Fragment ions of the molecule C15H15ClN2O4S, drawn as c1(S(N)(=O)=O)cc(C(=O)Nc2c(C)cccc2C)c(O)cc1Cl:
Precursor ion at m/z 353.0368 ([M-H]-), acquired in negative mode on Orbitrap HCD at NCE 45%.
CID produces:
(77.965,100)
(274.063,70)
(126.995,65)
(353.036,33)
(169.991,21)
(273.055,21)
(205.967,16)
(122.024,11)
(195.970,7)
(256.053,4)
(157.977,4)
(78.034,3)
(141.982,3)
(160.956,2)
